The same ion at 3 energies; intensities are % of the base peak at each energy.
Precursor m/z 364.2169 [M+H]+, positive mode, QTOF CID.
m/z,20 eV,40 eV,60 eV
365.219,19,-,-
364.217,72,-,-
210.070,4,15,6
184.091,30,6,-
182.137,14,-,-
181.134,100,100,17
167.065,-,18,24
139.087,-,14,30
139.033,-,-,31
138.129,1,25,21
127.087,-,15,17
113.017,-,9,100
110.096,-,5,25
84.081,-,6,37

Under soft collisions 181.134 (C10H17N2O+) leads; under hard collisions 113.017 (C4H5N2S+) leads.
Question: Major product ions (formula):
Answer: 210.070 C9H12N3OS+, 184.091 C8H14N3S+, 181.134 C10H17N2O+, 167.065 C8H11N2S+, 139.087 C7H11N2O+, 139.033 C6H7N2S+, 138.129 C9H16N+, 127.087 C6H11N2O+
Question: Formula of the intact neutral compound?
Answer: C18H29N5OS
Question: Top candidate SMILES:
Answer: O=C(NC1CCN(c2nccs2)CC1)NC1CCN(C2CCC2)CC1
